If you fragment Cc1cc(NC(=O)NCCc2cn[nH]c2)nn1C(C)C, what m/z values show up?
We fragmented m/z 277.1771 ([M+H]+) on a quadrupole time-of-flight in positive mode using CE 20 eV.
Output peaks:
95.061 [30]; 98.072 [7]; 112.088 [17]; 124.051 [15]; 140.119 [19]; 166.098 [82]; 183.125 [5]; 235.131 [7]; 277.178 [100]
